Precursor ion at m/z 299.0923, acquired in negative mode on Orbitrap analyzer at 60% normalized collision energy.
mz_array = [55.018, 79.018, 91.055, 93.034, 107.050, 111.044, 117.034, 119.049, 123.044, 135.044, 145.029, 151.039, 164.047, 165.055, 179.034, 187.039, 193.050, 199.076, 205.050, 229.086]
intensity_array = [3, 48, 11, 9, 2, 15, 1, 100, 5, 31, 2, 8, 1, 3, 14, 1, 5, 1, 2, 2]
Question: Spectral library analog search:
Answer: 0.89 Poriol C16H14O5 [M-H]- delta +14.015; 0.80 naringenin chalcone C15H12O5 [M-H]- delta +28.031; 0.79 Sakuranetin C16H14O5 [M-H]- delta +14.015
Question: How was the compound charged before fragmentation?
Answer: [M-H]-
Question: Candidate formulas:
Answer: C17H16O5 (-0.7 ppm), C10H22ClN2O4P (-3.3 ppm), C12H25ClO2S2 (+3.8 ppm); 24 CHNOPSFCl formulas within 5 ppm
Question: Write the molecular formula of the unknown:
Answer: C17H16O5
Question: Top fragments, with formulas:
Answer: 179.034 C9H7O4-; 135.044 C8H7O2-; 119.049 C8H7O-; 111.044 C6H7O2-; 91.055 C7H7-
Question: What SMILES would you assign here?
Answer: O1c2c(C)c(O)c(C)c(O)c2C(=O)CC1c1ccc(O)cc1
Question: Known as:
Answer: Farrerol
Question: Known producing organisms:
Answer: Rhododendron dauricum, Rhododendron farrerae, Bauhinia glauca, Rhododendron spinuliferum and others
